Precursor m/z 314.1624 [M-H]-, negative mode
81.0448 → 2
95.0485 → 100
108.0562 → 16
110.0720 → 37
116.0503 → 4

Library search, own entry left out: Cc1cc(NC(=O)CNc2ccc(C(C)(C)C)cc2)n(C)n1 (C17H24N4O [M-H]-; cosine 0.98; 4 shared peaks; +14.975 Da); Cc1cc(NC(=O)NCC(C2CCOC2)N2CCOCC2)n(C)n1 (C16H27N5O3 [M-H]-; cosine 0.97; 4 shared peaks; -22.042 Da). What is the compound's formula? C16H21N5O2. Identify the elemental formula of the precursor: C16H20N5O2-. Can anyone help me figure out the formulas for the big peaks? 116.0503 C8H6N-; 110.0720 C5H8N3-; 108.0562 C5H6N3-. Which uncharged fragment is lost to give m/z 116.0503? C8H14N4O2. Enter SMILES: CNC(=O)c1cccc(NCC(=O)Nc2cc(C)nn2C)c1C. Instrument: Bruker timsTOF Pro 2. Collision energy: 60 eV. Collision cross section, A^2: 186.9.
